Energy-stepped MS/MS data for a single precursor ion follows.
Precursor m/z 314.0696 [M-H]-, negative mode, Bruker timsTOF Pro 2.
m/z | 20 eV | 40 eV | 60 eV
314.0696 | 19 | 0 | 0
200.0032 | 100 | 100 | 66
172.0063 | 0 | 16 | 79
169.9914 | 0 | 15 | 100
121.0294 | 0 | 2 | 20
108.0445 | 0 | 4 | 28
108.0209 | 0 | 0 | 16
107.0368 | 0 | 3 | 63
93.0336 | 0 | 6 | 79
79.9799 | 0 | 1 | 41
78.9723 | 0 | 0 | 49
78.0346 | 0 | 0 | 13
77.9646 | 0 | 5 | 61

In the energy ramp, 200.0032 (C7H6NO4S-) starts as the base peak and 169.9914 (C6H4NO3S-) ends as it.
Formula	C13H17NO6S
Smiles	CC(C)C(CNS(=O)(=O)c1ccc2c(c1)OCO2)C(=O)O
Name	2-[(1,3-dioxaindane-5-sulfonamido)methyl]-3-methylbutanoic acid
